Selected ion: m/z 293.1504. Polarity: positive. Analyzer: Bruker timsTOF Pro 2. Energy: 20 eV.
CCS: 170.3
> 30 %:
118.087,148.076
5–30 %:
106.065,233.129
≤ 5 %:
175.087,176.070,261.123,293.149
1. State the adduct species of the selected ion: [M+H]+
2. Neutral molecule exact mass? 292.1423
3. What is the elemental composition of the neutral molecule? C15H20N2O4
4. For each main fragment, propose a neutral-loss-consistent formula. 261.123 C14H17N2O3+; 233.129 C13H17N2O2+; 148.076 C9H10NO+; 118.087 C5H12NO2+; 106.065 C7H8N+
5. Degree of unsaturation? 7
6. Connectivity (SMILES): COC(=O)C(C)(C)NC(=O)Cc1ccc(NC(C)=O)cc1
